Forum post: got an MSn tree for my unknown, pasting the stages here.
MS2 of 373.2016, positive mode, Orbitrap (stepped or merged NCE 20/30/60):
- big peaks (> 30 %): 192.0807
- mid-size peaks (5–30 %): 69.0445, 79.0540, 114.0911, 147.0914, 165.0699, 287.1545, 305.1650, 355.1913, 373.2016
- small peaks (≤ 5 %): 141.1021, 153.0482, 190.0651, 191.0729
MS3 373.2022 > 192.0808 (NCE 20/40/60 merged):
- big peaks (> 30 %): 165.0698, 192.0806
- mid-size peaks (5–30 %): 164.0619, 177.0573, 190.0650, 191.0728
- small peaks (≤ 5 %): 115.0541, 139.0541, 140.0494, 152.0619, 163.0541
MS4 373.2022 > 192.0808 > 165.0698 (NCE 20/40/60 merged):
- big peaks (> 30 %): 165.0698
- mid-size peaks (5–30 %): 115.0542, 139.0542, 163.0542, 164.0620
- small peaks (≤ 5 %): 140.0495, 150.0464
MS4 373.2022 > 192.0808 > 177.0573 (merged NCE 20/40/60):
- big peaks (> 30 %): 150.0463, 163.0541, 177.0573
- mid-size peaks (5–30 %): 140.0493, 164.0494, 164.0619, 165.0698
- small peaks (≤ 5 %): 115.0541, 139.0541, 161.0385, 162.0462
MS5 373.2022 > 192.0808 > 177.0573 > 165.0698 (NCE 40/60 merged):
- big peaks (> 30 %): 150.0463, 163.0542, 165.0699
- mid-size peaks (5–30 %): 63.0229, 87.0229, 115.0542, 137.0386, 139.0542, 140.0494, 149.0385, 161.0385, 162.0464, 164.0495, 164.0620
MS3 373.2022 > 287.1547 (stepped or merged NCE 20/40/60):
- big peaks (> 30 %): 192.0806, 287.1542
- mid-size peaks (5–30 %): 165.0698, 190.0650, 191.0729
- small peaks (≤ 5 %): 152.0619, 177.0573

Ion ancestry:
C23H25N4O+ -(C9H15N3O)-> C14H10N+ -(CHN)-> C13H9+
C23H25N4O+ -(C9H15N3O)-> C14H10N+ -(CH3)-> C13H7N+
C23H25N4O+ -(C3H6N2O)-> C20H19N2+
- Which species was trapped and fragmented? [M+H]+
- Formula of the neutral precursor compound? C23H24N4O
- Structure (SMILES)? c1ccn(CC2CC(O)C(NCc3ccc(-c4ccccc4C#N)cc3)C2)n1
